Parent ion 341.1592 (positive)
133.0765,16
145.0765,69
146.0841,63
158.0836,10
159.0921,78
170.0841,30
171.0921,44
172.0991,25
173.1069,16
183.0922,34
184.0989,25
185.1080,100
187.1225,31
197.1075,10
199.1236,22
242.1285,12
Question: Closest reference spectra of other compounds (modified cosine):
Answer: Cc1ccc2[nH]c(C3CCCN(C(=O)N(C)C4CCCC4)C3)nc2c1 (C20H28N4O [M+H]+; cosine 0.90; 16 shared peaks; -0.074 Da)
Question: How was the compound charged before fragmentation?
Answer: [M+H]+
Question: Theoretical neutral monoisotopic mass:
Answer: 340.1511
Question: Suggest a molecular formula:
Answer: C16H19F3N4O
Question: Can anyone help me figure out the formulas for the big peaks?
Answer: 183.0922 C12H11N2+, 171.0921 C11H11N2+, 159.0921 C10H11N2+, 146.0841 C9H10N2+, 145.0765 C9H9N2+
Question: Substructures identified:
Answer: urea, benzene ring, piperidine, imidazole, trifluoromethyl
Question: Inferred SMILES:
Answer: Cc1ccc2[nH]c(C3CCCN(C(=O)NCC(F)(F)F)C3)nc2c1
Question: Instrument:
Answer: Bruker timsTOF Pro 2
Question: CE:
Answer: 60 eV
Question: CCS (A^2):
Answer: 173.9
